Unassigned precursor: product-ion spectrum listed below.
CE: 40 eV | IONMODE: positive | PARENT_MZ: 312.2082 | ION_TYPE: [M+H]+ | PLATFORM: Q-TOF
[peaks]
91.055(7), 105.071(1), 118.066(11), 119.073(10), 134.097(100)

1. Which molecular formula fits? C19H25N3O
2. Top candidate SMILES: c1cc(C(=O)NC)ccc1CN(C)Cc1ccccc1N(C)C
